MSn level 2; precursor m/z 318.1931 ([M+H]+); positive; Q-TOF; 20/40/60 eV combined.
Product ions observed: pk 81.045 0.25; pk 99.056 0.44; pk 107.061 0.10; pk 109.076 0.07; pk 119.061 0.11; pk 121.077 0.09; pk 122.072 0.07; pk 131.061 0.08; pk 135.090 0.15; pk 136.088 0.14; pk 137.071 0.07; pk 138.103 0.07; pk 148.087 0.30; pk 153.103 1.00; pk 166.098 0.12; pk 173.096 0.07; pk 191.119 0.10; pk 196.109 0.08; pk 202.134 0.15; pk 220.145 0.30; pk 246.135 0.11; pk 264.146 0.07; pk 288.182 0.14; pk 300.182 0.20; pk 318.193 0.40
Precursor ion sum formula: C16H24N5O2+. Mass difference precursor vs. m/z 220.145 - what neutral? C4H6N2O. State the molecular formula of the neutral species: C16H23N5O2. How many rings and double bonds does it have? 8. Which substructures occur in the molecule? secondary amine, pyrazole. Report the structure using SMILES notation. CCc1nnc(CNC2CCOC2c2ccnn2CC2CC2)o1.
